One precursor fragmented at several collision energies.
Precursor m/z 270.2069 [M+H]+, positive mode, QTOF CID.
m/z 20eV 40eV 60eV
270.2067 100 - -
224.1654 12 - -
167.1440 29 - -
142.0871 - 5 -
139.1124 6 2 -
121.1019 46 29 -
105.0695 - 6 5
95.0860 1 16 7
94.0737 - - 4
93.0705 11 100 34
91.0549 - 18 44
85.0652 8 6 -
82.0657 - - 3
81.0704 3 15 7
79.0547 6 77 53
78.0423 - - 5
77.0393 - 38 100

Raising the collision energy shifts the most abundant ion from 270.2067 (C15H28NO3+) to 77.0393 (C6H5+).
Q: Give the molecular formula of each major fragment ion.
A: 224.1654 C13H22NO2+, 167.1440 C11H19O+, 121.1019 C9H13+, 95.0860 C7H11+, 93.0705 C7H9+, 91.0549 C7H7+, 81.0704 C6H9+, 79.0547 C6H7+
Q: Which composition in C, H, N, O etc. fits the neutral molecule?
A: C15H27NO3
Q: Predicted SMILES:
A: CCOC1CC(N(C)CCC(=O)O)C12CCCCC2
